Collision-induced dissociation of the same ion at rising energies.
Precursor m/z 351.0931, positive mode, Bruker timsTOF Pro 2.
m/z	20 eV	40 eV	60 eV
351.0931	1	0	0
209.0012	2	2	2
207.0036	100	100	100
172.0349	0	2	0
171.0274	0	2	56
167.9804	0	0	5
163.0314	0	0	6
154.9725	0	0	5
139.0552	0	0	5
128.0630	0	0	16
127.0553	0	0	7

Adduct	[M+H]+
Fragments	207.0036 C11H8ClS+, 171.0274 C11H7S+
Formula	C17H19ClN2O2S
Smiles	CNC(=O)C1CN(Cc2ccc(-c3cccc(Cl)c3)s2)CCO1
Name	4-{[5-(3-chlorophenyl)thiophen-2-yl]methyl}-N-methylmorpholine-2-carboxamide
